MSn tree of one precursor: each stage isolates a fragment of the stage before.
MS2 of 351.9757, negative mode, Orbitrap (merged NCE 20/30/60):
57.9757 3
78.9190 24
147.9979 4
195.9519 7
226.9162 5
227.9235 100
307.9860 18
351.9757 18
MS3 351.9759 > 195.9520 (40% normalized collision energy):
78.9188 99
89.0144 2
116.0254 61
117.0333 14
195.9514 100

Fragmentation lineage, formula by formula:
C13H11BrN3O2S- -(C7H8O2S)-> C6H3BrN3-
Adduct	[M-H]-
Formula	C13H12BrN3O2S
Smiles	O1C(=O)C2(CC2)CC1CSc1nc2ncc(Br)cc2[nH]1
